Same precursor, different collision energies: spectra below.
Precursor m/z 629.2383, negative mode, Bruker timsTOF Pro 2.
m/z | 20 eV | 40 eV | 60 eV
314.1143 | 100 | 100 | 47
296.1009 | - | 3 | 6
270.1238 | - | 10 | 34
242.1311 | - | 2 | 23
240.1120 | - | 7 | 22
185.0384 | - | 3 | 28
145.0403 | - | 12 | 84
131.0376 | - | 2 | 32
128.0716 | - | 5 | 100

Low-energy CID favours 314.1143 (C16H16N3O4-), whereas high-energy CID favours 128.0716 (C6H10NO2-).
Adduct	[2M-H]-
Fragments	314.1143 C16H16N3O4-, 270.1238 C15H16N3O2-, 242.1311 C14H16N3O-, 145.0403 C8H5N2O-, 128.0716 C6H10NO2-
Formula	C16H17N3O4
Smiles	O=C(O)C1CCCCN1C(=O)Cn1ncc(=O)c2ccccc21
